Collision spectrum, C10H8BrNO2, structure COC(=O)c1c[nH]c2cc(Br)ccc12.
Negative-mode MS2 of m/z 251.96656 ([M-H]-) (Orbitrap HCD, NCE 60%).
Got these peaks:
|| mass/charge || Relative || label ||
|| 251.96558 || 3 || C10H7BrNO2- ||
|| 219.93932 || 4 || C9H3BrNO- ||
|| 192.95230 || 13 || C8H4BrN- ||
|| 78.91818 || 100 || Br- ||
